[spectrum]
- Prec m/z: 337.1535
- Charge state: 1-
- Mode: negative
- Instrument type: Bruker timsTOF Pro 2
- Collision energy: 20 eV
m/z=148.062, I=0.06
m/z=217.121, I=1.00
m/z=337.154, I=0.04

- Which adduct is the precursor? [M-H]-
- Monoisotopic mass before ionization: 338.1604
- Candidate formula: C16H18N8O
- Which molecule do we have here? 4-{2-methyl-[1,2,4]triazolo[1,5-a]pyrazin-5-yl}-N-(pyridin-4-yl)piperazine-1-carboxamide
- Proposed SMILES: Cc1nc2cncc(N3CCN(C(=O)Nc4ccncc4)CC3)n2n1
